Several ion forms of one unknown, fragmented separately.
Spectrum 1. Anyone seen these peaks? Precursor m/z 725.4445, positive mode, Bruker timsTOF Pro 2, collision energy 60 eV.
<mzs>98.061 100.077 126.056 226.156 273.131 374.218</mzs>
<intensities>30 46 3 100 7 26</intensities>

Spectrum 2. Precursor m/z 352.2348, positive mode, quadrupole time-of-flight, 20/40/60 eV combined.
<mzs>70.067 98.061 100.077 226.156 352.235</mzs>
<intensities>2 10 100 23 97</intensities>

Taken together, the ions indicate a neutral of 351.2276 from 725.4445 as [2M+Na]+, 351.2275 from 352.2348 as [M+H]+.
Question: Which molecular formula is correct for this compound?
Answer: C17H29N5O3
Question: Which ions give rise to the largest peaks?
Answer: from the [2M+Na]+ precursor, 226.156 C11H20N3O2+; 126.056 C6H8NO2+; 100.077 C5H10NO+; 98.061 C5H8NO+
Question: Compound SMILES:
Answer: CC(C)(C)c1nc(CN2CCN(C(=O)CN3CCOCC3)CC2)no1
